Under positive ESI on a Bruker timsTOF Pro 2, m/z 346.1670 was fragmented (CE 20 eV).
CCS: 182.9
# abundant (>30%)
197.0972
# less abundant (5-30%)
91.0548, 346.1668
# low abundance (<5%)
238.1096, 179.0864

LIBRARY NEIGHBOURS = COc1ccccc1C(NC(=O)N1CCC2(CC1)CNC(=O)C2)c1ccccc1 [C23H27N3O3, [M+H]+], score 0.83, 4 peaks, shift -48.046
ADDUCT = [M+H]+
CANDIDATE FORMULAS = C20H19N5O (+2.2 ppm), C11H26Cl2FN7 (-3.9 ppm), C13H26ClF2N3O3 (-9.7 ppm); 47 CHNOPSFCl formulas within 10 ppm
FORMULA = C20H19N5O
FRAGMENTS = 197.0972 C14H13O+; 91.0548 C7H7+
DIAGNOSTIC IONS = 91.0548 = benzyl/tropylium
RDBE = 14
GROUPS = methoxy, benzene ring, imidazole, pyrimidine
SMILES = N(c1ncnc2c1ncn2C)C(c1ccccc1)c1ccccc1OC
